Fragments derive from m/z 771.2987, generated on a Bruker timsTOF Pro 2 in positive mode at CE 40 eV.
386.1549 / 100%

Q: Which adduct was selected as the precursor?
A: [2M+H]+
Q: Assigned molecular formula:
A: C20H23N3O3S
